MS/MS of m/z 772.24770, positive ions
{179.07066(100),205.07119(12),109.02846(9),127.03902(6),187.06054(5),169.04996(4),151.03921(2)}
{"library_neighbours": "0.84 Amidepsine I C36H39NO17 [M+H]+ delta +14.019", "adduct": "[M+H]+", "formula": "C37H41NO17", "fragments": "205.07119 C8H13O6+; 179.07066 C10H11O3+; 109.02846 C6H5O2+", "smiles": "COc1cc(C)c(C(=O)Oc2cc(C)c(C(=O)Oc3cc(C)c(C(=O)NC(C)C(=O)O)c(O)c3)c(OC3OC(CO)C(O)C(O)C3OC(C)=O)c2)c(OC)c1", "name": "Amidepsine H", "instrument": "Orbitrap ID-X", "collision_energy": "NCE 20%"}
